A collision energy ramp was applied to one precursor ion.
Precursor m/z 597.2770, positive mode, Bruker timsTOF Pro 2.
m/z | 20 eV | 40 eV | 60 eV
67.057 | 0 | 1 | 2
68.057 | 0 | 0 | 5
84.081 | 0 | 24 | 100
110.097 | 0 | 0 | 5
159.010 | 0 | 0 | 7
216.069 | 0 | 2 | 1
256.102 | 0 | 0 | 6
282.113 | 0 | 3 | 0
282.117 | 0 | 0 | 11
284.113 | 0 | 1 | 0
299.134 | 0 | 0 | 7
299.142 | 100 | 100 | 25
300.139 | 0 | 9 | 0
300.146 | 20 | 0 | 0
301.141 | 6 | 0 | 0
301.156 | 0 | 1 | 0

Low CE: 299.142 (C14H23N2O3S+) most intense. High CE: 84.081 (C5H10N+) most intense.
Which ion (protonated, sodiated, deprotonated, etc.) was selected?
[2M+H]+
Note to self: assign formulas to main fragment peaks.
299.142 C14H23N2O3S+, 282.117 C14H20NO3S+, 84.081 C5H10N+
What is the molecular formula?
C14H22N2O3S
SMILES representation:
Cc1cc(S(=O)(=O)N(C)C2CC3CCC(C2)N3)c(C)o1
Molecule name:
N-{8-azabicyclo[3.2.1]octan-3-yl}-N,2,5-trimethylfuran-3-sulfonamide
